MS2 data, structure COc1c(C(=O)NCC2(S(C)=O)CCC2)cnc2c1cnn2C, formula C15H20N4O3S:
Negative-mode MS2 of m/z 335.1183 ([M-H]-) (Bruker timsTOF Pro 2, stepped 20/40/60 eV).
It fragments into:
105.046, 2.8
108.046, 4.7
116.025, 2.9
117.034, 3.0
132.057, 67.7
135.056, 3.2
147.044, 4.9
148.051, 2.9
162.067, 86.7
239.094, 3.3
271.120, 94.8
320.095, 11.7
335.118, 100.0
Collision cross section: 181.5
